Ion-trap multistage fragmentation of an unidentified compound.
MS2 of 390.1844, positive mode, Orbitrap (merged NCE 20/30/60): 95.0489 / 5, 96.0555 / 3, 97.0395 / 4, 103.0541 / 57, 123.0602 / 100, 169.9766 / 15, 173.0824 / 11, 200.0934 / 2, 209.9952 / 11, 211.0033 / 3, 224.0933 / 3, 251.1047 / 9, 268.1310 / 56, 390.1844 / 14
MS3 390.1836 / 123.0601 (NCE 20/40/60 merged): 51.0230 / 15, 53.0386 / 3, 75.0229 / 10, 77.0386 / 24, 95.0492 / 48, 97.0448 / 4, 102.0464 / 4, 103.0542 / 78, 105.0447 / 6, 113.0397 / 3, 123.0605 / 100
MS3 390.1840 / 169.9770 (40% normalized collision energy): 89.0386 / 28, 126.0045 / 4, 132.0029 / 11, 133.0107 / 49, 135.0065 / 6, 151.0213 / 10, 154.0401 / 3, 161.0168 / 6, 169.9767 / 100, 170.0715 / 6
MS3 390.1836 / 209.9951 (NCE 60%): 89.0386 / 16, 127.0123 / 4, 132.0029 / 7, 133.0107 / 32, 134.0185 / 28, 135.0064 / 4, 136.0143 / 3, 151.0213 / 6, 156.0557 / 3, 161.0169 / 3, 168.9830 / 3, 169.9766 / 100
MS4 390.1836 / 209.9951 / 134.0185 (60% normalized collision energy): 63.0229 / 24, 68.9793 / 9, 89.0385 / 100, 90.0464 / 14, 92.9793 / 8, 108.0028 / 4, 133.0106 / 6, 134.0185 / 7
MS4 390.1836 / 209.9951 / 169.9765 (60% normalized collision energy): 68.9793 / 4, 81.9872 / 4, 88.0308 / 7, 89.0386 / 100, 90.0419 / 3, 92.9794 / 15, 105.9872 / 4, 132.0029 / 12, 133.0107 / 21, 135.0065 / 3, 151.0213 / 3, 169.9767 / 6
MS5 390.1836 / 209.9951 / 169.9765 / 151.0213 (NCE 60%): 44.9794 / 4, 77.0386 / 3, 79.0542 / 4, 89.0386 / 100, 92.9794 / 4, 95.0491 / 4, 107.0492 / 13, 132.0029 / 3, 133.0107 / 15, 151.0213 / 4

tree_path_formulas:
C21H21FN7+, minus C13H13N7 gives C8H8F+
Question: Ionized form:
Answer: [M+H]+
Question: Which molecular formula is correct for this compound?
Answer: C21H20FN7
Question: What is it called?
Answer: ilginatinib
Question: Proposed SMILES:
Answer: CC(Nc1cc(-c2cnn(C)c2)cc(Nc2cnccn2)n1)c1ccc(F)cc1
